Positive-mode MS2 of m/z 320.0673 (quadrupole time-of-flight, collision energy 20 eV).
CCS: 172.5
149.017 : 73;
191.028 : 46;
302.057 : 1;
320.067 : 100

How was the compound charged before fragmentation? [M+H]+. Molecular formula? C15H11F2N3OS. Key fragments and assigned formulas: 191.028 C9H7N2OS+. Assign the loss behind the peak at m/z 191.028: C6H5F2N. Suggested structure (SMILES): O=C(CSc1ncc2ccccn12)Nc1ccc(F)c(F)c1.
